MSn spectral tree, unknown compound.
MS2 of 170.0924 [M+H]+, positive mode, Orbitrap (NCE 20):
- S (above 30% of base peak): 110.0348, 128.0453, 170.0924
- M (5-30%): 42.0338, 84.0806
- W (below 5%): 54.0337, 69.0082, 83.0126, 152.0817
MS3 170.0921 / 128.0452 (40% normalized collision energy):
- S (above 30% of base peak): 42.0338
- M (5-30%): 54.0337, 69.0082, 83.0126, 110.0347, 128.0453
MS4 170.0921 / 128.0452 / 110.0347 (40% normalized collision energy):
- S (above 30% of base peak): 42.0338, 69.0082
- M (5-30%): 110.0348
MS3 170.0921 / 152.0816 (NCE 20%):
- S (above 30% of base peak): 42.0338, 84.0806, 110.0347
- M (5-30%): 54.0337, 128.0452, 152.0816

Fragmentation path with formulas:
C7H12N3O2+, minus C3H6 gives C4H6N3O2+, minus H2O gives C4H4N3O+
C7H12N3O2+, minus H2O gives C7H10N3O+
Formula	C7H11N3O2
Smiles	Cc1c(C(=O)O)nnn1C(C)C
